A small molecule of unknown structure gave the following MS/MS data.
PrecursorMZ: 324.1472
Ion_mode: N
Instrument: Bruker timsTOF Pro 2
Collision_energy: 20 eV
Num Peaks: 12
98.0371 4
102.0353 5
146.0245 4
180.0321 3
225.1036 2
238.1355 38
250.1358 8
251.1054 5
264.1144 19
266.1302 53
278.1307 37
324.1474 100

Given [M-H]-, one obtains M = 324.1472 + 1.0073 = 325.1545 Da.
30 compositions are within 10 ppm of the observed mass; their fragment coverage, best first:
C17H19N5O2 +1.9 ppm, 97%
C9H23N7O4S +3.9 ppm, 96%
C9H20F5N5O2 +2.3 ppm, 68%
C12H19F4N5O +5.9 ppm, 67%
C9H21ClFN9O +1.0 ppm, 65%
Given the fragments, C17H19N5O2 is the most plausible formula (+1.9 ppm; RDBE 11).
Candidate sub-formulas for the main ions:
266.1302 C16H16N3O-, loss of CH2N2O
264.1144 C16H14N3O-, loss of CH4N2O
102.0353 C7H4N-, loss of C10H14N4O2
98.0371 C3H4N3O-, loss of C14H14N2O
Q: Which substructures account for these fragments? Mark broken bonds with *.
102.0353 *c1cccc(C#N)c1
98.0371 *n1cc(CO)nn1
These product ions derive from N#Cc1cccc(C(=O)NC2CCCCC2n2cc(CO)nn2)c1, molecular formula C17H19N5O2.
